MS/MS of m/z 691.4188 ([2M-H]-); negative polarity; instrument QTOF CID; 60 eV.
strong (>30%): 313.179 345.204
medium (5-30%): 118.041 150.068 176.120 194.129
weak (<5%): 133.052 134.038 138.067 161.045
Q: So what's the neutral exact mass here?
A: 346.2117
Q: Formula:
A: C17H26N6O2
Q: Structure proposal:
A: CCC(CC)n1nc(C)cc1C(=O)N1CC(OC)CC1c1ncn[nH]1
Q: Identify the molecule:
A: 5-[(2S,4R)-4-methoxy-1-[3-methyl-1-(pentan-3-yl)-1H-pyrazole-5-carbonyl]pyrrolidin-2-yl]-1H-1,2,4-triazole
